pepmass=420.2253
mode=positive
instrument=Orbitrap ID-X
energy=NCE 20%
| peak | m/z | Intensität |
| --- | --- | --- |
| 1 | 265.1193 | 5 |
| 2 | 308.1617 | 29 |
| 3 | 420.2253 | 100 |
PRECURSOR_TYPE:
[M+H]+
Neutral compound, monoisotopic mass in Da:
419.2182
Formula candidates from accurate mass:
C21H25N9O (-0.4 ppm), C11H31FN9O5P (+2.5 ppm), C14H31F2N5O7 (-2.7 ppm), C18H26FN9O2 (-3.2 ppm), C21H33F3NO2P (-5.0 ppm); 45 CHNOPSFCl formulas within 5 ppm
What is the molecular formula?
C21H25N9O
Propose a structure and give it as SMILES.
CC(C)c1noc(CN2CCCN(c3ccc4nnc(-c5cccnc5)n4n3)CC2)n1
